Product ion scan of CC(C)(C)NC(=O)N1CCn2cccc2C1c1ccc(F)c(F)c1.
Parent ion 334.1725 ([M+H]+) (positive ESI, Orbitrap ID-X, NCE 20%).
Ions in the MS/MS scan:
87.0550: 6 (C3H7N2O+)
143.1177: 10 (C7H15N2O+)
218.0779: 7 (C13H10F2N+)
235.1043: 100 (C13H13F2N2+)
